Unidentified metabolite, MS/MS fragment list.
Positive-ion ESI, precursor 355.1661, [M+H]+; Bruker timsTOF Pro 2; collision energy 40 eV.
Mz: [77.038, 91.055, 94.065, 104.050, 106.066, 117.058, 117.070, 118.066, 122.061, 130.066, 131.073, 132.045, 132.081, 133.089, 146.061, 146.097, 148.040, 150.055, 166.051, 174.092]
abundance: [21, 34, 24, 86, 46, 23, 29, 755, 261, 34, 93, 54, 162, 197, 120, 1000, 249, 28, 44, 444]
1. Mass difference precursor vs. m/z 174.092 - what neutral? C9H11NO3
2. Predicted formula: C20H22N2O4
3. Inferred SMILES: c1ccc(OCC(=O)N2CCCc3ccccc32)cc1NC(=O)OCC
